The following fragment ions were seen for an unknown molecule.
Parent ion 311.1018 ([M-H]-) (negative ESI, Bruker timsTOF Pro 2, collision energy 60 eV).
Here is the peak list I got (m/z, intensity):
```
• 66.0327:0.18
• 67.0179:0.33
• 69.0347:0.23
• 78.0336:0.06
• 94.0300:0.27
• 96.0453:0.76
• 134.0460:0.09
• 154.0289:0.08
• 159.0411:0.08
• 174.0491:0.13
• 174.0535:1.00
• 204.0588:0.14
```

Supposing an [M-H]- ion, M works out to 311.1018 + 1.0073 = 312.1091 Da.
Within 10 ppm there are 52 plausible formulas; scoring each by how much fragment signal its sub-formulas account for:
C8H15F3N8S -0.6 ppm, 95%
C10H13FN8O3 -1.2 ppm, 95%
C15H15F3N2O2 +1.6 ppm, 92%
C11H17N6O3P -2.9 ppm, 95%
Both C15H15F3N2O2 and C8H15F3N8S annotate the same product ions, yet the formula is C15H15F3N2O2 (+1.6 ppm, RDBE 8).
Peak-by-peak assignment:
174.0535 C8H7F3N-, loss of C7H7NO2
159.0411 C8H6F3-, loss of C7H8N2O2
96.0453 C5H6NO-, loss of C10H8F3NO
94.0300 C5H4NO-, loss of C10H10F3NO
78.0336 C5H4N-, loss of C10H10F3NO2
69.0347 C4H5O-, loss of C11H9F3N2O
67.0179 C4H3O-, loss of C11H11F3N2O
Structural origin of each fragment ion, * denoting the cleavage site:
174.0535 *Nc1cccc(CC(F)(F)F)c1
159.0411 *c1cccc(CC(F)(F)F)c1
96.0453 *NCc1ccco1
94.0300 *NCc1ccco1
Identified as O=C(CNc1cccc(CC(F)(F)F)c1)NCc1ccco1 (molecular formula C15H15F3N2O2).
